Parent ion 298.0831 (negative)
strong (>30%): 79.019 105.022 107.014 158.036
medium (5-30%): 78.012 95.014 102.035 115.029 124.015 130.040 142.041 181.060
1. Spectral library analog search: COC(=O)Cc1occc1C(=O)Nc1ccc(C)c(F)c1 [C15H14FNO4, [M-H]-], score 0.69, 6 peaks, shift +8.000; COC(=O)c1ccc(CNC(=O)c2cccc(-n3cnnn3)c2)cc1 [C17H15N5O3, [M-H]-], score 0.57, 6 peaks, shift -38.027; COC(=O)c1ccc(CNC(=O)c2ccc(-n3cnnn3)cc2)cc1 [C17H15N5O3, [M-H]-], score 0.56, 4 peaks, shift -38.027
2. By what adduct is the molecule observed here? [M-H]-
3. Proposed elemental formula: C15H13N3O4
4. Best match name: methyl 2-{3-[(1H-indazol-5-yl)carbamoyl]furan-2-yl}acetate
5. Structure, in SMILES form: COC(=O)Cc1occc1C(=O)Nc1ccc2[nH]ncc2c1
6. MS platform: Bruker timsTOF Pro 2
7. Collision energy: 60 eV
8. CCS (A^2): 168.1
